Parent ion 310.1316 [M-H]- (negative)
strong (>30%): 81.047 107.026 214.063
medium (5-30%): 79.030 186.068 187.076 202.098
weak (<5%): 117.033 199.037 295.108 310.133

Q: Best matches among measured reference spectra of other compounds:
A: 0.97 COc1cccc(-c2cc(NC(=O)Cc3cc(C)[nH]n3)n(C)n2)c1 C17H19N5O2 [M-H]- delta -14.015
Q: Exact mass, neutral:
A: 311.1382
Q: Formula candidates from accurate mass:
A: C13H18FN5O3 (-1.6 ppm), C16H17N5O2 (+2.1 ppm), C16H25NOS2 (+3.6 ppm), C15H21NO6 (+6.4 ppm), C9H22FN7S2 (+8.6 ppm); 29 CHNOPSFCl formulas within 10 ppm
Q: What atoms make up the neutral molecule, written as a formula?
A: C16H17N5O2
Q: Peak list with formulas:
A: 214.063 C11H8N3O2-; 107.026 C5H3N2O-; 81.047 C4H5N2-
Q: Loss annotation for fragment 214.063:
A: C5H8N2
Q: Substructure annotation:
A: amide; methoxy; benzene ring; pyrazole
Q: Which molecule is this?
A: N-[3-(3-methoxyphenyl)-1-methyl-1H-pyrazol-5-yl]-2-(1H-pyrazol-5-yl)acetamide
Q: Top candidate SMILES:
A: COc1cccc(-c2cc(NC(=O)Cc3ccn[nH]3)n(C)n2)c1
Q: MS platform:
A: Bruker timsTOF Pro 2
Q: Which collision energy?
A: 40 eV
Q: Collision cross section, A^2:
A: 181.3
